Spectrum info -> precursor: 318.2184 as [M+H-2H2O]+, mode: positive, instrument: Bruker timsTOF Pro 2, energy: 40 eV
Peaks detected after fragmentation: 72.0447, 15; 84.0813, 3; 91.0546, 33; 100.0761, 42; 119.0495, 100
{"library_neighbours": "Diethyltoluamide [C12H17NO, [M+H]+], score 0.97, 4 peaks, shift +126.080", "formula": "C18H31N3O4", "fragments": "119.0495 C8H7O+; 100.0761 C5H10NO+; 72.0447 C3H6NO+", "smiles": "N(CCC(=O)N1CCC(C(=O)OCC)CC1)C(=O)NC1CCCCC1"}
